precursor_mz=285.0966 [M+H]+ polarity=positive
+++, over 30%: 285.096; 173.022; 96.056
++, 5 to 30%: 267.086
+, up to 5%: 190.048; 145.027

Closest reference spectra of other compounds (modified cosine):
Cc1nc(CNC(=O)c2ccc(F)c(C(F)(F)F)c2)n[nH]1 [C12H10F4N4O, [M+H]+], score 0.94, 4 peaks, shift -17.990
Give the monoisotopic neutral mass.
284.0885
State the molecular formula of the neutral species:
C12H11F3N4O
Annotated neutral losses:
H2O (water) to 267.086
Best-matching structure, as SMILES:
Cc1nc(CNC(=O)c2ccc(C(F)(F)F)cc2)n[nH]1
MS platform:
Bruker timsTOF Pro 2
Which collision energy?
20 eV
Collision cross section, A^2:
166.6
